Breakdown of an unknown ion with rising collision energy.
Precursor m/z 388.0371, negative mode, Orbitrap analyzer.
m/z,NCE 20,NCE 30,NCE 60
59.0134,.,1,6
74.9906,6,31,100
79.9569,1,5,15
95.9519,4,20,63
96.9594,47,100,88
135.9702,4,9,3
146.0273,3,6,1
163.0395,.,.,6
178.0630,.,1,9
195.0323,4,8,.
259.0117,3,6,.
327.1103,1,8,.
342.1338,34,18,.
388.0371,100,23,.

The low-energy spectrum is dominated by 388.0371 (C11H18NO10S2-), the high-energy spectrum by 74.9906 (C2H3OS-).
ADDUCT	[M-H]-
FRAGMENTS	96.9594 HO4S-, 95.9519 O4S-, 79.9569 O3S-, 74.9906 C2H3OS-
FORMULA	C11H19NO10S2
CLASS	Organic oxygen compounds > Organooxygen compounds
NP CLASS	Amino acids and Peptides / Amino acid glycosides / Glucosinolates
NAME	Progoitrin
SMILES	C=CC(O)CC(=NOS(=O)(=O)O)SC1OC(CO)C(O)C(O)C1O
REPORTED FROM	Brassica napus, Brassica oleracea, Brassica rapa, Raphanus sativus, among others
